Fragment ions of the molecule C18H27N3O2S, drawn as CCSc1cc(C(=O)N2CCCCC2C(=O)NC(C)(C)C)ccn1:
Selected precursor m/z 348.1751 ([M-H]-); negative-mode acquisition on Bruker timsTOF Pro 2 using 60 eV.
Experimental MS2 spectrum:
108.9988 (999), 190.0235 (110), 219.0558 (101), 220.0672 (94), 138.0401 (60), 138.0343 (50)
Collision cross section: 185.3
